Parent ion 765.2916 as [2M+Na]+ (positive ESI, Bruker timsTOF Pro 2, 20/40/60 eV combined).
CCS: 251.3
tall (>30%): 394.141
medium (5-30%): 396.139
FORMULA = C16H25N3O5S
